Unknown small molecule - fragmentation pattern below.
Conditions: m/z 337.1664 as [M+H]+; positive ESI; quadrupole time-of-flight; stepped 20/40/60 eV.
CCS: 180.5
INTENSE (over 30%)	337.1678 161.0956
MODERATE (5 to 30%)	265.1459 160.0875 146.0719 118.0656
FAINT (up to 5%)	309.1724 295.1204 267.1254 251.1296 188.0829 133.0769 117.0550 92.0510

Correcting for [M+H]+, the parent compound comes out at 337.1664 - 1.0073 = 336.1591 Da.
44 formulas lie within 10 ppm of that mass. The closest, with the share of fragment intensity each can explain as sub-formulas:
C19H20N4O2 +1.5 ppm, 98%
C14H21ClN8 +4.0 ppm, 88%
C12H17FN10O +6.1 ppm, 94%
Consensus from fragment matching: C19H20N4O2 (+1.5 ppm error, RDBE 12).
So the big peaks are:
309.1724 C18H21N4O+, loss of carbon monoxide (CO)
265.1459 C16H17N4+, loss of C3H4O2
188.0829 C10H10N3O+, loss of C9H11NO
160.0875 C9H10N3+, loss of C10H11NO2
146.0719 C8H8N3+, loss of C11H13NO2
118.0656 C8H8N+, loss of C11H13N3O2
Cleavage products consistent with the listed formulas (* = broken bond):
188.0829 *C(=O)c1cc(C)nc2c1c(C)nn2C
160.0875 *c1cc(C)nc2c1c(C)nn2C
The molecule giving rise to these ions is Cc1cc(C(=O)N2CC(C)Oc3ccccc32)c2c(C)nn(C)c2n1 (C19H20N4O2).
